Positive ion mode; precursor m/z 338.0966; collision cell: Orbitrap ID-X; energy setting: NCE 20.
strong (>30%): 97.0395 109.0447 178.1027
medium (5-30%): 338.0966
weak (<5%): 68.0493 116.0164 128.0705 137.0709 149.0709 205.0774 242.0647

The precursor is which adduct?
[M+H]+
Identify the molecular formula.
C15H16FN3O3S
Structure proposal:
O=S(=O)(Cc1cccc(F)c1)N1CCC(Oc2cccnn2)C1
